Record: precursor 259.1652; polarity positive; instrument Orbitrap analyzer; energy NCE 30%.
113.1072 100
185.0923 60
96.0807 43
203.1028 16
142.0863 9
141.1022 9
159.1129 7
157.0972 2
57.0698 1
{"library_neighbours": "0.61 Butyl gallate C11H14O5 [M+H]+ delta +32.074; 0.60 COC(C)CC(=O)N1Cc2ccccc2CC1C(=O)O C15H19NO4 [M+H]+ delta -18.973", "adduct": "[M+H]+", "formula": "C12H22N2O4", "precursor_ion": "C12H23N2O4+", "fragments": "203.1028 C8H15N2O4+; 185.0923 C8H13N2O3+; 142.0863 C7H12NO2+; 113.1072 C6H13N2+; 96.0807 C6H10N+", "smiles": "CC(C)(C)OC(=O)N1CCC(C(N)C(=O)O)CC1"}
